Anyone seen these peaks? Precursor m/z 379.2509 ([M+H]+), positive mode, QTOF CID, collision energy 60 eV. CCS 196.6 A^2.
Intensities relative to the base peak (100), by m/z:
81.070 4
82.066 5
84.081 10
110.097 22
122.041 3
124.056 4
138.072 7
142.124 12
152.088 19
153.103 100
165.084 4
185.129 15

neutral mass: 378.2431
precursor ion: C20H32FN4O2+
formula: C20H31FN4O2
rdbe: 7
name: 4-(2-fluorophenyl)-N-[1-(2-methoxyethyl)piperidin-4-yl]-2-methylpiperazine-1-carboxamide
smiles: COCCN1CCC(NC(=O)N2CCN(c3ccccc3F)CC2C)CC1
